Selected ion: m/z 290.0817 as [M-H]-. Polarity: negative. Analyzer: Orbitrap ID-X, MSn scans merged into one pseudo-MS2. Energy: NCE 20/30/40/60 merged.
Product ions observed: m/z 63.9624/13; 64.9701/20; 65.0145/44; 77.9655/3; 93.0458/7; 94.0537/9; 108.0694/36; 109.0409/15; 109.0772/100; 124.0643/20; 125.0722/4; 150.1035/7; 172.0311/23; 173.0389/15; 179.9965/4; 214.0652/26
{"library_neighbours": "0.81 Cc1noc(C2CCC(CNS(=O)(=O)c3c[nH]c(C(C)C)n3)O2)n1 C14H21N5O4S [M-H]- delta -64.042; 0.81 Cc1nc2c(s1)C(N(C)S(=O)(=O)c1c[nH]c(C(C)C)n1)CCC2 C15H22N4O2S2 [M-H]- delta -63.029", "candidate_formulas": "C10H17N3O5S (+0.3 ppm), C10H14F5NO3 (-1.4 ppm), C10H15ClFN5O2 (-2.9 ppm), C11H10FN7O2 (+3.4 ppm); 21 CHNOPSFCl formulas within 5 ppm", "formula": "C10H17N3O5S", "smiles": "N(C(COC)C(=O)O)S(=O)(=O)c1cnc(C(C)C)[nH]1"}
